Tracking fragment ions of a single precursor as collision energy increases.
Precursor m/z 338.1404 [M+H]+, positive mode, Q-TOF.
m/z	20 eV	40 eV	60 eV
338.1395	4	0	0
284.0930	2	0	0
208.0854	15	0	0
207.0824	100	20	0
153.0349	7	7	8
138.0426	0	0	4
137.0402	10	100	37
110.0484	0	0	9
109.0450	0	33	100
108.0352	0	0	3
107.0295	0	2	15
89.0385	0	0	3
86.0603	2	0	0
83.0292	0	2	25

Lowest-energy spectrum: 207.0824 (C12H12FO2+) on top. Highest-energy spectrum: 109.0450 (C7H6F+) on top.
1. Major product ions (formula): 207.0824 C12H12FO2+, 137.0402 C8H6FO+, 109.0450 C7H6F+, 107.0295 C7H4F+
2. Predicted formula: C17H20FNO5
3. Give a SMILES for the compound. O=C(O)C1COCCN1C(=O)c1ccc(F)c(COCC2CC2)c1
4. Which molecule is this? 4-{3-[(cyclopropylmethoxy)methyl]-4-fluorobenzoyl}morpholine-3-carboxylic acid
